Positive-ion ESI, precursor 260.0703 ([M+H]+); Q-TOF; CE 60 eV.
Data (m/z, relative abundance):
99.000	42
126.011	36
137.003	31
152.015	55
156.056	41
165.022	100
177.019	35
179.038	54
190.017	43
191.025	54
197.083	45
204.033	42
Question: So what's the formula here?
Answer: C12H10ClN5
Question: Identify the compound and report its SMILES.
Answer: Cn1c(-c2nccnc2N)nc2ccc(Cl)cc21
